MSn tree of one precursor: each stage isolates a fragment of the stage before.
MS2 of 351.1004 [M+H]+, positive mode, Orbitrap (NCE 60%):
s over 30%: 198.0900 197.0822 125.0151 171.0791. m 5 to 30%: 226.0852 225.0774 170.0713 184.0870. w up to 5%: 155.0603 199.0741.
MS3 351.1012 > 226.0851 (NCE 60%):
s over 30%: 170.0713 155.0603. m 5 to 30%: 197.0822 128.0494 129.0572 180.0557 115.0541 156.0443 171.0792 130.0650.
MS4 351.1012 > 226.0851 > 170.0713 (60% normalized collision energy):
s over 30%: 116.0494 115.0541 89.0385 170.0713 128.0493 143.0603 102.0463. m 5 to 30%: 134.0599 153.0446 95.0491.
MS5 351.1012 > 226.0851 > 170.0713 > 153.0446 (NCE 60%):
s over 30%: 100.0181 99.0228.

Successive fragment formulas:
C19H16ClN4O+ -(C7H6Cl)-> C12H10N4O+
Deduce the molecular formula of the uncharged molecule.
C19H15ClN4O
In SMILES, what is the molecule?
Nc1n[nH]c2cc(-c3ccc(=O)n(Cc4cccc(Cl)c4)c3)ccc12
